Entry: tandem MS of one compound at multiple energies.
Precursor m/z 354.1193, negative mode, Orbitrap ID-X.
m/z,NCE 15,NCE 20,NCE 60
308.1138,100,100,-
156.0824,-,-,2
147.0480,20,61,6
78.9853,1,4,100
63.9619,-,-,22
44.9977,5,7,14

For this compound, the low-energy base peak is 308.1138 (C13H20F2NO3S-) and the high-energy base peak is 78.9853 (CH3O2S-).
What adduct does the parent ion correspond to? [M+HCOO]-. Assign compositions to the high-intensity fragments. 308.1138 C13H20F2NO3S-; 147.0480 C6H11O2S-; 78.9853 CH3O2S-; 63.9619 O2S-. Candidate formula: C13H21F2NO3S. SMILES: O=C(CS(=O)(=O)C1CCCC1)NC1CCC(F)(F)CC1.
